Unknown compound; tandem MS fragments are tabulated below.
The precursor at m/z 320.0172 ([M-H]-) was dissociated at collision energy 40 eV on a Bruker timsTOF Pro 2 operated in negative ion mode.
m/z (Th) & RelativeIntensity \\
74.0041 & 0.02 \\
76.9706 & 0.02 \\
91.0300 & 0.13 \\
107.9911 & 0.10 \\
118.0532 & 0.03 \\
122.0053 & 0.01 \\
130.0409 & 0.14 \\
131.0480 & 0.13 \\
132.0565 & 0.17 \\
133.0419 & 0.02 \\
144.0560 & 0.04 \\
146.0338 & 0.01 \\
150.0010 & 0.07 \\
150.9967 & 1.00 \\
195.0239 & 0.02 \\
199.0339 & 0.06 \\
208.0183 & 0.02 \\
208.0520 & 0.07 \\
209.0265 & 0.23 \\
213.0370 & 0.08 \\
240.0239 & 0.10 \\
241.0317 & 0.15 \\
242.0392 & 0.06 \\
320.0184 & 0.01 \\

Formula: C13H11N3O3S2
Smiles: CS(=O)(=O)Nc1cccc(-c2noc(-c3ccsc3)n2)c1
Name: N-{3-[5-(thiophen-3-yl)-1,2,4-oxadiazol-3-yl]phenyl}methanesulfonamide
